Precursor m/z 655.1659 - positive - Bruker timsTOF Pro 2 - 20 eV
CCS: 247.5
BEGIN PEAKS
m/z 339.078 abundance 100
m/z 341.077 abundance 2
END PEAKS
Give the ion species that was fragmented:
[2M+Na]+
Calc. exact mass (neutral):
316.0882
Give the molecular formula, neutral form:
C16H16N2O3S
